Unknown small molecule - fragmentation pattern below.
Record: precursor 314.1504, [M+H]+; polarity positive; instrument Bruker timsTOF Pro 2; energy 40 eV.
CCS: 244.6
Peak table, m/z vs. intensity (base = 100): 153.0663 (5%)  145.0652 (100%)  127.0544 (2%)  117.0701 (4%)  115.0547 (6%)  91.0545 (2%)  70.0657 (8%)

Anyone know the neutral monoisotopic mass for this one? 313.1426. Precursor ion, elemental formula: C17H20N3O3+. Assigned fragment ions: 153.0663 C7H9N2O2+, 145.0652 C10H9O+, 117.0701 C9H9+, 115.0547 C9H7+, 70.0657 C4H8N+. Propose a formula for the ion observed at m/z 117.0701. C9H9+. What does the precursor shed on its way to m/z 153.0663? C10H11NO. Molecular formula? C17H19N3O3. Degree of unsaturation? 10. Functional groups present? lactam, urea, benzene ring, furan. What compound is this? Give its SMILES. Cc1c(CNC(=O)N2CC(=O)N(C3CC3)C2)oc2ccccc12.
